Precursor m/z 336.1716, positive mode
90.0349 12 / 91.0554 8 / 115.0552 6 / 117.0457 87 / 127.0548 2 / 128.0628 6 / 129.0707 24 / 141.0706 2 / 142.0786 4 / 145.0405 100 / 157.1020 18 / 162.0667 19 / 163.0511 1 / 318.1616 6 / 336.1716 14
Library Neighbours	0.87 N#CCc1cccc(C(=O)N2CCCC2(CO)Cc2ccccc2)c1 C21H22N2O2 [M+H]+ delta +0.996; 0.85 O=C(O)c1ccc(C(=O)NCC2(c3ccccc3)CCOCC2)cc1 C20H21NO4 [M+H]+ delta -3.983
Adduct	[M+H]+
Neutral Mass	335.1634
Candidate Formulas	C14H26ClF4NO (+1.2 ppm), C20H21N3O2 (+2.8 ppm), C12H22F5N3O2 (+3.3 ppm), C10H19F2N9O2 (+4.0 ppm); 36 CHNOPSFCl formulas within 10 ppm
Formula	C20H21N3O2
Diagnostic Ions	91.0554 = benzyl/tropylium
Groups	amide, alcohol, benzene ring, pyrimidine
Smiles	O=C(NCC1(CO)CC(c2ccccc2)C1)c1cc2cccn2cn1
Instrument	Bruker timsTOF Pro 2
Collision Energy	stepped 20/40/60 eV
Ccs	185.8
